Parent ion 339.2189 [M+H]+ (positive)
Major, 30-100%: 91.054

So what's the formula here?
C20H26N4O
Fragment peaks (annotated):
91.054 C7H7+
Structural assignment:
C(NC(=O)N(C)Cc1nccn1Cc1ccccc1)(C1CC1)C1CC1
Molecule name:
1-[(1-benzyl-1H-imidazol-2-yl)methyl]-3-(dicyclopropylmethyl)-1-methylurea
Instrument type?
Bruker timsTOF Pro 2
Energy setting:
60 eV
CCS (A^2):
187.2
